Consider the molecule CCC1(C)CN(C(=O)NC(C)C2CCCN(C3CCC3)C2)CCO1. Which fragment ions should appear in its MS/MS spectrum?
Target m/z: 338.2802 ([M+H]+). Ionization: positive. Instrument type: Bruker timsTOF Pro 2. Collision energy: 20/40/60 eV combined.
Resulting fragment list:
98.0972; 6 C6H12N+ / 112.1127; 2 C7H14N+ / 155.1187; 9 C8H15N2O+ / 166.1597; 4 C11H20N+ / 167.1184; 3 C9H15N2O+ / 209.1654; 100 C12H21N2O+ / 338.2809; 83 C19H36N3O2+
CCS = 190.1
